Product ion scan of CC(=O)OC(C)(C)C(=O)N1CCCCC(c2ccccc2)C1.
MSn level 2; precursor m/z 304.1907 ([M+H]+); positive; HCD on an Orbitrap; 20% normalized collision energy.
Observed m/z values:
dominant [above 30% of base peak]: m/z 174.1278 [C12H16N+]
intermediate [5-30%]: m/z 176.1434 [C12H18N+],244.1696 [C16H22NO+]
minor [below 5%]: m/z 59.0491 [C3H7O+],216.1749 [C15H22N+],262.1803 [C16H24NO2+]
